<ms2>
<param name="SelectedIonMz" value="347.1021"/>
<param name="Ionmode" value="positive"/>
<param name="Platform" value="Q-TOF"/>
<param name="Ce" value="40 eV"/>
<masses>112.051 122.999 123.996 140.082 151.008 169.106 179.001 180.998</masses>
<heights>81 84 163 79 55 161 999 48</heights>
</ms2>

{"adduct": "[M+H]+", "formula": "C15H15ClN6O2", "precursor_ion": "C15H16ClN6O2+", "name": "5-[1-(5-chloro-1H-indazole-3-carbonyl)piperidin-3-yl]-2,3-dihydro-1H-1,2,4-triazol-3-one", "smiles": "C1(c2nc(=O)[nH][nH]2)CCCN(C(=O)c2n[nH]c3ccc(Cl)cc23)C1"}
